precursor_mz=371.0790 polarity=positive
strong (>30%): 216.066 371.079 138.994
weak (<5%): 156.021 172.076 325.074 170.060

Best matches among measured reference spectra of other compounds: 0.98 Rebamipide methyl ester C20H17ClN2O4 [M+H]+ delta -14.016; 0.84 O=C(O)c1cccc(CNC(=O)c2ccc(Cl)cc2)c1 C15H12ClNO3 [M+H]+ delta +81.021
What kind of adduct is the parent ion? [M+H]+
Identify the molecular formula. C19H15ClN2O4
Translate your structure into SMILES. c1(Cl)ccccc1C(=O)NC(Cc1cc(=O)[nH]c2ccccc12)C(=O)O
Instrument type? Orbitrap ID-X
Energy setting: NCE 20
